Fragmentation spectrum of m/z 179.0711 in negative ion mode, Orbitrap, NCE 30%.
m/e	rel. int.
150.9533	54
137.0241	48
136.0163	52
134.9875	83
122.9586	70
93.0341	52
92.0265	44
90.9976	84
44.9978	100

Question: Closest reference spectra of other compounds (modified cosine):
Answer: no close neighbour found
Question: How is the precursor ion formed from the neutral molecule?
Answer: [M-H]-
Question: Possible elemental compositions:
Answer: C8H14F2S (-0.3 ppm), C10H12O3 (-1.5 ppm), C5H13ClN4O (+3.3 ppm)
Question: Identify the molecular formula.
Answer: C10H12O3
Question: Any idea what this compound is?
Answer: Propylparaben
Question: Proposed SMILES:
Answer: CCCOC(=O)c1ccc(O)cc1
